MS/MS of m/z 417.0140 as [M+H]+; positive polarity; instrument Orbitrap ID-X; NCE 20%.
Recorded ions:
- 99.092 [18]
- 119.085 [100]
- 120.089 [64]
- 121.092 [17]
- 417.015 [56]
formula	C15H17IN2O2S
precursor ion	C15H18IN2O2S+
fragments	99.092 C5H11N2+
class	Benzenoids > Naphthalenes > Naphthalene sulfonic acids and derivatives
groups	secondary amine, sulfonamide, benzene ring
smiles	O=S(=O)(c1cccc2c(I)cccc12)N1CCCNCC1
name	ML-7
